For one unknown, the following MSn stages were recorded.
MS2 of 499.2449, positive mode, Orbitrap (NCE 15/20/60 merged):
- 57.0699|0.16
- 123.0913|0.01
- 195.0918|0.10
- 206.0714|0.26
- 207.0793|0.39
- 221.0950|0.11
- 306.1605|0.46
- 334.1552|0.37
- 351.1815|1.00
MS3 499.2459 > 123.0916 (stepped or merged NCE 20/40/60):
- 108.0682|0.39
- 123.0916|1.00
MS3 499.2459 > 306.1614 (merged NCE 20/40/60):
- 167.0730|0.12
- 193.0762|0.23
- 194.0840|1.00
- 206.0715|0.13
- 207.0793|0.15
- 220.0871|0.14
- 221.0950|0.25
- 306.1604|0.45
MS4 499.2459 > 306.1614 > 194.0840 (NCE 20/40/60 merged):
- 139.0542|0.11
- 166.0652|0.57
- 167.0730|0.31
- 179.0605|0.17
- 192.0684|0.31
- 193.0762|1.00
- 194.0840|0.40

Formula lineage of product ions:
C28H31N6O3+ -(C21H20N4O3)-> C7H11N2+
C28H31N6O3+ -(C9H11N3O2)-> C19H20N3O+ -(C6H10NO)-> C13H10N2+
Adduct	[M+H]+
Formula	C28H30N6O3
Smiles	CNc1cccc(NC(=O)NC2N=C(c3ccccn3)c3ccccc3N(CC(=O)C(C)(C)C)C2=O)c1
Name	Sograzepide
